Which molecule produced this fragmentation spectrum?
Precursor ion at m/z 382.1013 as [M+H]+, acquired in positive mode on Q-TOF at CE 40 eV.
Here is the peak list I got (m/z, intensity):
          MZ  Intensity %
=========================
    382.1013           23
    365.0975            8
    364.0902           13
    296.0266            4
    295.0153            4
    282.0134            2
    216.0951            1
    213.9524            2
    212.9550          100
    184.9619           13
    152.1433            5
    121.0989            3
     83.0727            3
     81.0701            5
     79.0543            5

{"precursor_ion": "C18H25BrNO3+", "formula": "C18H24BrNO3", "smiles": "O=C(O)c1ccc(CN2CCC(O)C(C3CCCC3)C2)c(Br)c1"}
